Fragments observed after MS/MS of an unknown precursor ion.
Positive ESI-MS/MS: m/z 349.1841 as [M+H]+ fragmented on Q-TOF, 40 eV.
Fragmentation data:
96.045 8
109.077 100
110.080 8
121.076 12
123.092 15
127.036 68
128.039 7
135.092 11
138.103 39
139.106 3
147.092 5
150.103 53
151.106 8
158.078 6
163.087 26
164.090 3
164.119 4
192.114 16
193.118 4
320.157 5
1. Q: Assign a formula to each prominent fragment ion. 192.114 C10H14N3O+; 163.087 C9H11N2O+; 135.092 C8H11N2+; 127.036 C7H5F2+; 123.092 C7H11N2+; 121.076 C7H9N2+; 109.077 C6H9N2+; 96.045 C5H6NO+
2. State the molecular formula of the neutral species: C18H22F2N4O
3. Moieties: amide; secondary amine; benzene ring; pyrrolidine; pyrazole; aryl fluoride
4. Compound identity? (3R,4S)-N-[(2,4-difluorophenyl)methyl]-4-(1,5-dimethyl-1H-pyrazol-4-yl)-N-methylpyrrolidine-3-carboxamide
5. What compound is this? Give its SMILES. Cc1c(C2CNCC2C(=O)N(C)Cc2ccc(F)cc2F)cnn1C
